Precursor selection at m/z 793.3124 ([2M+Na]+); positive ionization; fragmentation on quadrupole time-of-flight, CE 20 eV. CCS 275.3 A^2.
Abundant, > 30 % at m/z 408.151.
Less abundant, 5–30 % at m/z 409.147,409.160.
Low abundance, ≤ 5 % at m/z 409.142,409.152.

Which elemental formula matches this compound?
C18H22F3N3O3
